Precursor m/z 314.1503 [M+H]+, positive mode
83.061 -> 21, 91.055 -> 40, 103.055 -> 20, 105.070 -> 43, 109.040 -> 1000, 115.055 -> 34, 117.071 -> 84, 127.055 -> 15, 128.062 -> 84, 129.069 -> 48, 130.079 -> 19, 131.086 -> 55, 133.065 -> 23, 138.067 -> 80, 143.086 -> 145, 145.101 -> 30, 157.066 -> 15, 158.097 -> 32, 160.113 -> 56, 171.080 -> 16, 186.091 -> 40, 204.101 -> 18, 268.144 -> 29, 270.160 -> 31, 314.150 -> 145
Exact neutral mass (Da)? 313.1426. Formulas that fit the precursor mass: C17H19N3O3 (+1.2 ppm), C10H25ClN5O2P (-1.3 ppm), C12H19F4N3O2 (+5.4 ppm), C17H22ClF2N (+6.8 ppm); 35 CHNOPSFCl formulas within 10 ppm. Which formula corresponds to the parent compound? C17H19N3O3. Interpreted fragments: 143.086 C11H11+, 128.062 C10H8+, 109.040 C5H5N2O+. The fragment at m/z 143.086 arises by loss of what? C6H9N3O3. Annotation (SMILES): Cn1nccc1C(=O)N1CCC(C(=O)O)(c2ccccc2)CC1. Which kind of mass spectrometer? Bruker timsTOF Pro 2. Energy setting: 40 eV. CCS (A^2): 178.2.
